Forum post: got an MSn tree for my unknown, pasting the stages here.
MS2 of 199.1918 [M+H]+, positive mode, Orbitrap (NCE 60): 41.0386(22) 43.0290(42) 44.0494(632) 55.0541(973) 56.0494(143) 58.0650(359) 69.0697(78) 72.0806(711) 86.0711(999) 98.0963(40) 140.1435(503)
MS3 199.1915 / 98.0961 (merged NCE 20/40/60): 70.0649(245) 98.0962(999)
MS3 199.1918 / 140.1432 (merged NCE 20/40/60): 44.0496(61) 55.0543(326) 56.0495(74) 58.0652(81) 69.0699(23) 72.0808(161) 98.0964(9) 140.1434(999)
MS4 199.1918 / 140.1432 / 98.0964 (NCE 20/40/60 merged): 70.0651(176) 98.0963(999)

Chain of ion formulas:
C10H23N4+, minus C4H11N3 gives C6H12N+
C10H23N4+, minus CH5N3 gives C9H18N+, minus C3H6 gives C6H12N+
What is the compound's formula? C10H22N4
Based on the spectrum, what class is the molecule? Guanidines
Which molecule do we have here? guanethidine sulfate
Give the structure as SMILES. NC(N)=NCCN1CCCCCCC1
